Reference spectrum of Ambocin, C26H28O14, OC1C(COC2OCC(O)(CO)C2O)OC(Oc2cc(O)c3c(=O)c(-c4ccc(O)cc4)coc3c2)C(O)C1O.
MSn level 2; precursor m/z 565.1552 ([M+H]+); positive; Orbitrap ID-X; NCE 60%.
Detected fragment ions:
69.033 3 C4H5O+
149.024 3 C8H5O3+
153.018 6 C7H5O4+
215.071 7
243.065 5 C14H11O4+
253.050 2 C15H9O4+
271.060 100 C15H11O5+
